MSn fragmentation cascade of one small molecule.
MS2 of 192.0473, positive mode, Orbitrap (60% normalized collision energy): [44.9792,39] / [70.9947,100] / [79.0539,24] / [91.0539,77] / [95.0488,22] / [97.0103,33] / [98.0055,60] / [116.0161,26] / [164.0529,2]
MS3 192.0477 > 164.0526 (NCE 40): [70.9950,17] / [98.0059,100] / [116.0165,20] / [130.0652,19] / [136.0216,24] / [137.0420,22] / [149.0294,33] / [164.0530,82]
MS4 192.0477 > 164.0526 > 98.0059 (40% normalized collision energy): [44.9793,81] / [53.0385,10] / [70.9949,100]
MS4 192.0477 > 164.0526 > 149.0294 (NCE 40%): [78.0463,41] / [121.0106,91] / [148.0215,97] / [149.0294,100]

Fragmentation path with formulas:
C10H10NOS+ -(CO)-> C9H10NS+ -(C5H6)-> C4H4NS+
C10H10NOS+ -(CO)-> C9H10NS+ -(CH3)-> C8H7NS+
{"adduct": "[M+H-H2O]+", "formula": "C10H11NO2S", "smiles": "O=C(O)C1C2CCC1(c1cscn1)C2"}
